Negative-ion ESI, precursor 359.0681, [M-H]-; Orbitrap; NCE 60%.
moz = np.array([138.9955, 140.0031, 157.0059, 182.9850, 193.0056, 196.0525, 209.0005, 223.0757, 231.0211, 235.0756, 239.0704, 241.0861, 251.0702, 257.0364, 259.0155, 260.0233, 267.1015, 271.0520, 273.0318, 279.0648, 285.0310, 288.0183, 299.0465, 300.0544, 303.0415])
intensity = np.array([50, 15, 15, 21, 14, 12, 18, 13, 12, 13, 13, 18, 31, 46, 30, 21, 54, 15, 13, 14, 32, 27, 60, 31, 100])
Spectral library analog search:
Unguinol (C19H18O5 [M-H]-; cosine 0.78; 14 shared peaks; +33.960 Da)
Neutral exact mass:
360.0765
Identify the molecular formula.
C19H17ClO5
Which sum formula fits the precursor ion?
C19H16ClO5-
Peak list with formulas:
303.0415 C16H12ClO4-; 299.0465 C17H12ClO3-; 285.0310 C16H10ClO3-; 267.1015 C17H15O3-; 138.9955 C7H4ClO-
Which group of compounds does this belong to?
Depsides and depsidones
Name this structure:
2-Chlorounguinol
Give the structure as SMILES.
CC=C(C)c1cc(O)c(C)c2c1Oc1cc(O)c(Cl)c(C)c1C(=O)O2
What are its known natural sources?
Aspergillus unguis
